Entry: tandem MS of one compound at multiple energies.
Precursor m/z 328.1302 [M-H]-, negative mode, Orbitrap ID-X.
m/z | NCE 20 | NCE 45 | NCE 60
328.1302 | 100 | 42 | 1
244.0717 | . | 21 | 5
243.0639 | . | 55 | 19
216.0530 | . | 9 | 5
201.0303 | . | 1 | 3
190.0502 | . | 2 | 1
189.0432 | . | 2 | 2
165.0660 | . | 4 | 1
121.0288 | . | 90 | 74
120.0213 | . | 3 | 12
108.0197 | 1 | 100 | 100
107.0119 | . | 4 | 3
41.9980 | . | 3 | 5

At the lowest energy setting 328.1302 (C17H18N3O4-) is the base peak; at the highest, 108.0197 (C4H2N3O-) is.
Write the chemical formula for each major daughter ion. 244.0717 C12H10N3O3-, 121.0288 C7H5O2-, 108.0197 C4H2N3O-
What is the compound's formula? C17H19N3O4
Identify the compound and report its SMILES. COC(=O)c1ccc(C(=O)Nc2cnn(C3CCOCC3)c2)cc1
